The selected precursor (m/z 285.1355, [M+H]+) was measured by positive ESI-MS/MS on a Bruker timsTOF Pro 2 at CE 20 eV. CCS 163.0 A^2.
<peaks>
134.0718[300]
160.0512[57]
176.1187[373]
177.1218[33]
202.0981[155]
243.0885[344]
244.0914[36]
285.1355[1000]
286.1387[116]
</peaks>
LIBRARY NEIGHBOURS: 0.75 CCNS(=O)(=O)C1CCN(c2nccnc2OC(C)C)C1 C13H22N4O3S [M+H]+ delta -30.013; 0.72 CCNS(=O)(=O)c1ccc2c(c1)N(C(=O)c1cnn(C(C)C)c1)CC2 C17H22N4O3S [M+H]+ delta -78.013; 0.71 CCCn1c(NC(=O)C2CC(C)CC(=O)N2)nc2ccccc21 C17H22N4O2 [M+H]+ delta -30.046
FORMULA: C15H16N4O2
FRAGMENTS: 243.0885 C12H11N4O2+; 202.0981 C11H12N3O+; 176.1187 C10H14N3+; 160.0512 C8H6N3O+; 134.0718 C7H8N3+
NEUTRAL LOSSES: C3H6 (propene) to 243.0885
SMILES: CC(C)n1c(NC(=O)Cc2ccon2)nc2ccccc21
